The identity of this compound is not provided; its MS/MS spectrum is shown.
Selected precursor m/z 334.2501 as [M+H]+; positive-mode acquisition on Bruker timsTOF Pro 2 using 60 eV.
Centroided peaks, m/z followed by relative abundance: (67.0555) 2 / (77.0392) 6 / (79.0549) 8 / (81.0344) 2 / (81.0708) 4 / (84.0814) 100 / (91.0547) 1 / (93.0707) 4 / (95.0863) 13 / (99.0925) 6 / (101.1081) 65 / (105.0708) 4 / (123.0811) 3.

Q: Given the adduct [M+H]+, what is the neutral mass? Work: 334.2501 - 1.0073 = 333.2428 Da.
Within 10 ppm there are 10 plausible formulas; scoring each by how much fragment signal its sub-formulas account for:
C16H32FN3O3 +0.2 ppm, 99%
C19H31N3O2 +3.6 ppm, 100%
C12H28FN9O +8.2 ppm, 99%
Candidate C19H31N3O2 preferred (+3.6 ppm, RDBE 6); candidates such as C16H32FN3O3 achieve the same coverage only with more heteroatom kinds.
Assign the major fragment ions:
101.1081 C5H13N2+, loss of C14H19NO2
95.0863 C7H11+, loss of C12H21N3O2
84.0814 C5H10N+, loss of C14H22N2O2
79.0549 C6H7+, loss of C13H25N3O2
77.0392 C6H5+, loss of C13H27N3O2
Fragment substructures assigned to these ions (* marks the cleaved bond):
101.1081 *N1CCN(C)CC1
95.0863 *C1CC1C1CCC1
79.0549 *CC(*)C1CCC1
This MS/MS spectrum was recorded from CN1CCN(C(=O)C2(NC(=O)C3CC3C3CCC3)CCCC2)CC1, which has the formula C19H31N3O2.
